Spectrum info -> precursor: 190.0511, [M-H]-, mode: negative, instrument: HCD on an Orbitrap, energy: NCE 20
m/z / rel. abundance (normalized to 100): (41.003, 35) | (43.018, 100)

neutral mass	191.0582
formula	C10H9NO3
fragments	43.018 C2H3O-; 41.003 C2HO-
rdbe	7
groups	carboxylic acid; benzene ring
smiles	O=C(O)C1CC(c2ccccc2)=NO1
